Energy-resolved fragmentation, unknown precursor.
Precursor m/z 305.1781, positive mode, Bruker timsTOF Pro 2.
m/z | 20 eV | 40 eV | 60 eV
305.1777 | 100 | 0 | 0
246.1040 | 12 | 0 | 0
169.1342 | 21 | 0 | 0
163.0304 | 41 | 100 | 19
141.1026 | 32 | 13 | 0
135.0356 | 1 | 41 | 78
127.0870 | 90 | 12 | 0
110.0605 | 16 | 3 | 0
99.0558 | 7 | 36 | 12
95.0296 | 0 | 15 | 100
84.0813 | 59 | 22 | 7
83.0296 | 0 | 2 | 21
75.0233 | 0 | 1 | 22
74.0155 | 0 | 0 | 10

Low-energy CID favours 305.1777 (C16H22FN4O+), whereas high-energy CID favours 95.0296 (C6H4F+).
Adduct: [M+H]+
Dominant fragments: 246.1040 C13H13FN3O+, 163.0304 C8H4FN2O+, 135.0356 C7H4FN2+, 95.0296 C6H4F+, 84.0813 C5H10N+, 75.0233 C6H3+
What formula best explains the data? C16H21FN4O
In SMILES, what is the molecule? CC(C)NC1CCN(c2nc(-c3ccc(F)cc3)no2)CC1
